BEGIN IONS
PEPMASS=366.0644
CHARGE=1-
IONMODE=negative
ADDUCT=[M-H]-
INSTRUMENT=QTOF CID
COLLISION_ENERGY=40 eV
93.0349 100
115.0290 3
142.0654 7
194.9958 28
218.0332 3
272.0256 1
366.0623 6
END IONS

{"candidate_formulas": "C11H24Cl2NO6P (-0.4 ppm), C19H14ClN3O3 (-1.9 ppm), C16H14FNO8 (+3.6 ppm), C13H16ClF2N3O5 (-8.1 ppm), C11H17N3O9S (+8.5 ppm); 132 CHNOPSFCl formulas within 10 ppm", "formula": "C19H14ClN3O3", "smiles": "NC(=O)c1ccc(Cl)c(NC(=O)c2ccnc(Oc3ccccc3)c2)c1"}
